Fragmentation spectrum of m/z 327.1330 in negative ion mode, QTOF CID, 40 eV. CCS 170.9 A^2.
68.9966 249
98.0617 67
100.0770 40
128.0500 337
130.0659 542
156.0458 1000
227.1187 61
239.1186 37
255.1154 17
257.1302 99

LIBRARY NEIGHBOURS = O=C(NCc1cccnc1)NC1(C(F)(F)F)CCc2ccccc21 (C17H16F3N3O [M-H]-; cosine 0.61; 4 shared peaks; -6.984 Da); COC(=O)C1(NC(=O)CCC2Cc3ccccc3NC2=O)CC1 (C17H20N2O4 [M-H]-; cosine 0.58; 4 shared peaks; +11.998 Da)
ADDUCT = [M-H]-
FORMULA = C16H19F3N2O2
FRAGMENTS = 156.0458 C10H6NO-; 130.0659 C9H8N-; 128.0500 C9H6N-
SMILES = O=C(NC1(C(F)(F)F)CCc2ccccc21)N1CCCC1CO
